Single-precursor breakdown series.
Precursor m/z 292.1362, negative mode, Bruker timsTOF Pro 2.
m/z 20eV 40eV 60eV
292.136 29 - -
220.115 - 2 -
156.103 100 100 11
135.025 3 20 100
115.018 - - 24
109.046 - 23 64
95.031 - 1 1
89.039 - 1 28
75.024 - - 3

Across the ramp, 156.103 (C8H14NO2-) is the base peak at the low end and 135.025 (C8H4FO-) at the high end.
What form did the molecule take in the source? [M-H]-
Formula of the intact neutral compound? C16H20FNO3
Structure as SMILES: O=C(O)CCC1CCN(C(=O)Cc2cccc(F)c2)CC1
Q: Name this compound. 3-{1-[2-(3-fluorophenyl)acetyl]piperidin-4-yl}propanoic acid
